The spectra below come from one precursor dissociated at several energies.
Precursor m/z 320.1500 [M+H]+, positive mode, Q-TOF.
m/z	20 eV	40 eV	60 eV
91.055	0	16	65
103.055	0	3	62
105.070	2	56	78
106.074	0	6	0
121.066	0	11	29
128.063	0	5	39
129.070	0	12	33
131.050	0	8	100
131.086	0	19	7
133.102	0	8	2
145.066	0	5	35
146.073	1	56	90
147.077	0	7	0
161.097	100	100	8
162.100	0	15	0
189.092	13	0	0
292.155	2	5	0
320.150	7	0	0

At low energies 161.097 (C11H13O+) dominates the spectrum; 131.050 (C9H7O+) does so at high energies.
1. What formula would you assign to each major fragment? 189.092 C12H13O2+; 161.097 C11H13O+; 146.073 C10H10O+; 145.066 C10H9O+; 131.086 C10H11+; 131.050 C9H7O+; 129.070 C10H9+; 128.063 C10H8+
2. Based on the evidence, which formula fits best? C17H21NO5
3. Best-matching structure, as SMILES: COc1cc(C2(C(=O)N3CCOC(C(=O)O)C3)CC2)ccc1C
